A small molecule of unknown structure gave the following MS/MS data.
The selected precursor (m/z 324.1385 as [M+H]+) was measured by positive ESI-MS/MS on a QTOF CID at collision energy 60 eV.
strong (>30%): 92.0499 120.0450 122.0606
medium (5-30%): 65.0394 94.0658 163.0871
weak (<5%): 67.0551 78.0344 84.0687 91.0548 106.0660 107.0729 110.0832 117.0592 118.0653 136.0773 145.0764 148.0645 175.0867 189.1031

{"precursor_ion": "C15H22N3O3S+", "fragments": "189.1031 C11H13N2O+, 163.0871 C9H11N2O+, 148.0645 C8H8N2O+, 122.0606 C7H8NO+, 120.0450 C7H6NO+, 94.0658 C6H8N+, 92.0499 C6H6N+, 65.0394 C5H5+", "formula": "C15H21N3O3S", "groups": "amide; tertiary amine; pyridine; piperazine", "name": "3-[4-(6-methylpyridine-3-carbonyl)piperazin-1-yl]-1lambda6-thiolane-1,1-dione", "smiles": "Cc1ccc(C(=O)N2CCN(C3CCS(=O)(=O)C3)CC2)cn1"}
